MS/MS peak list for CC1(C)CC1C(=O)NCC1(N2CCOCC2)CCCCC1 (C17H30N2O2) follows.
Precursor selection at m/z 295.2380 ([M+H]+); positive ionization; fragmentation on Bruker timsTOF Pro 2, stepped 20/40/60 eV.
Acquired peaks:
88.076 : 12 C4H10NO+
95.086 : 15 C7H11+
97.065 : 37 C6H9O+
112.113 : 18 C7H14N+
114.092 : 8 C6H12NO+
208.171 : 100 C13H22NO+
295.238 : 88 C17H31N2O2+
Ion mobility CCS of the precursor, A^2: 171.0
